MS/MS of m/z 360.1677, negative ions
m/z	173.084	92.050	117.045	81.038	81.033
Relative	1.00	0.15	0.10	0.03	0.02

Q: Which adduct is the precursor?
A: [M+HCOO]-
Q: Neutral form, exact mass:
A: 315.1695
Q: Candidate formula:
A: C16H21N5O2
Q: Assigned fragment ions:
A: 173.084 C9H9N4-, 92.050 C6H6N-
Q: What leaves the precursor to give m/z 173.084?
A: C8H13NO4
Q: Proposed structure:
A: N(Cc1nncn1-c1ccccc1)C(=O)NC1CCC(O)CC1
Q: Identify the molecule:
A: 1-(4-hydroxycyclohexyl)-3-[(4-phenyl-4H-1,2,4-triazol-3-yl)methyl]urea
Q: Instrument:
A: Bruker timsTOF Pro 2
Q: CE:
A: 40 eV
Q: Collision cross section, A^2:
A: 183.7
